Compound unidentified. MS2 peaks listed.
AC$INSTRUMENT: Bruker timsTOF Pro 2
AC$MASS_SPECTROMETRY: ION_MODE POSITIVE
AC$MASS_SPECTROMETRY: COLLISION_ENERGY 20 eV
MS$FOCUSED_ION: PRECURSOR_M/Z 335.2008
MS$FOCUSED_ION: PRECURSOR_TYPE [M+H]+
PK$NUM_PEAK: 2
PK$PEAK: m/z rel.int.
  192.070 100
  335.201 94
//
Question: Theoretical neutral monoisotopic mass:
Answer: 334.1926
Question: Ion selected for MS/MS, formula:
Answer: C15H31N2O4S+
Question: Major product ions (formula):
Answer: 192.070 C7H14NO3S+
Question: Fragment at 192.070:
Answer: C7H14NO3S+
Question: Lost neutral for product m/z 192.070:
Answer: C8H17NO
Question: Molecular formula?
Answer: C15H30N2O4S
Question: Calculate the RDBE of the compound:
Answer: 2
Question: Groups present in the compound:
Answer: tertiary amine; sulfonamide; morpholine
Question: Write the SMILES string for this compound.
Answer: CC(C)(C)C1CN(S(=O)(=O)CCCN2CCOCC2)CCO1
